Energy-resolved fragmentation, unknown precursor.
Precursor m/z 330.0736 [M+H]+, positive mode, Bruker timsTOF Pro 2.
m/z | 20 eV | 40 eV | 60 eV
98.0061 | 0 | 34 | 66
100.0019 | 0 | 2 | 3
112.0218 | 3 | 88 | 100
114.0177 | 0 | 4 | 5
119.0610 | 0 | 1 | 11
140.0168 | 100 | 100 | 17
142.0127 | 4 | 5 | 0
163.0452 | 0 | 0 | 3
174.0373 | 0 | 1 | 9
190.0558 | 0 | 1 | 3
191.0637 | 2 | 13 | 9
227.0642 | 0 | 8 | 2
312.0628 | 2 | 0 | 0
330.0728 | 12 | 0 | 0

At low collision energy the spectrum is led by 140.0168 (C6H6NOS+); at high energy, 112.0218 (C5H6NS+) takes over.
Q: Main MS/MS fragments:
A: 140.0168 C6H6NOS+; 112.0218 C5H6NS+; 98.0061 C4H4NS+
Q: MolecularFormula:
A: C16H15N3OS2
Q: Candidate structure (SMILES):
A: Cc1csc(-c2ccc(NC(=O)CCc3nccs3)cc2)n1
Q: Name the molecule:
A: N-[4-(4-methyl-1,3-thiazol-2-yl)phenyl]-3-(1,3-thiazol-2-yl)propanamide
